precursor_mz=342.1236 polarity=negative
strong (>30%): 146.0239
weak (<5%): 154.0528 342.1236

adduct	[M-H]-
candidate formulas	C11H23F2N5OS2 (-1.0 ppm), C15H28Cl2FNS (+1.5 ppm), C10H19F2N5O6 (+1.6 ppm), C13H27ClNO5P (-1.9 ppm), C21H17N3O2 (-3.5 ppm); 30 CHNOPSFCl formulas within 5 ppm
formula	C21H17N3O2
fragments	146.0239 C8H4NO2-
groups	imide, nitrile, benzene ring, indole
smiles	N#Cc1ccc2[nH]cc(CCCCN3C(=O)c4ccccc4C3=O)c2c1
instrument	Orbitrap ID-X
collision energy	NCE 45%
